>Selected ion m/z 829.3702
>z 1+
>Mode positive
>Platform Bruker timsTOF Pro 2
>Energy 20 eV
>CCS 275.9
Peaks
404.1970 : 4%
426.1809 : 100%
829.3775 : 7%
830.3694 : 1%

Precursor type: [2M+Na]+. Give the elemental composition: C21H26FN3O4. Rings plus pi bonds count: 10.
